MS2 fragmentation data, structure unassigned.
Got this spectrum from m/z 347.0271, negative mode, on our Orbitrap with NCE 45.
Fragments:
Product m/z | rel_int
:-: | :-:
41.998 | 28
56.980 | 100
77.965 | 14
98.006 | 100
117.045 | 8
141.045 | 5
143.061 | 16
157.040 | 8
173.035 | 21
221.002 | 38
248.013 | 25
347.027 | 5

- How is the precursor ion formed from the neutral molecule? [M-H]-
- what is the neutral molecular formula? C14H12N4O3S2
- Functional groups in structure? amide; sulfonamide; benzene ring; pyrazole; thiazole
- Give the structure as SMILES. Cc1ncc(C(=O)NS(=O)(=O)c2cnn(-c3ccccc3)c2)s1
